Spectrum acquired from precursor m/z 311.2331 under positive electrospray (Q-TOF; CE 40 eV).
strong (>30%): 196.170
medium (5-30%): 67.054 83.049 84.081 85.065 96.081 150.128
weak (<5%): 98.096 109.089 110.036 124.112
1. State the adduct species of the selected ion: [M+H]+
2. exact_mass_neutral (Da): 310.2256
3. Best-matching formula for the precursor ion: C17H31N2O3+
4. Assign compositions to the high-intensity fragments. 196.170 C12H22NO+; 84.081 C5H10N+; 67.054 C5H7+
5. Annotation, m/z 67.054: C5H7+
6. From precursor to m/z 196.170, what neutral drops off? C5H9NO2
7. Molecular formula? C17H30N2O3
8. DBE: 4
9. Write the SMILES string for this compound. C1(C(=O)N2CCOCC2)CCCCN1CC1CC(OCC)C1
